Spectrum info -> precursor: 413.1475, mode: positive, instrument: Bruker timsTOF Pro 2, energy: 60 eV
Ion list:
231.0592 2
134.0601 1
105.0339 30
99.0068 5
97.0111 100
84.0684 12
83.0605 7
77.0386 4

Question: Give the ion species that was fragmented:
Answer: [M+H]+
Question: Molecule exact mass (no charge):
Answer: 412.1392
Question: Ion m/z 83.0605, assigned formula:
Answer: C4H7N2+
Question: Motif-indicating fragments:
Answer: 105.0339 = benzoyl, 77.0386 = phenyl
Question: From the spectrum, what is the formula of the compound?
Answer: C21H24N4OS2
Question: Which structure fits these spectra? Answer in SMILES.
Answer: O=C(NCc1nc(CN2CCN(Cc3cccs3)CC2)cs1)c1ccccc1
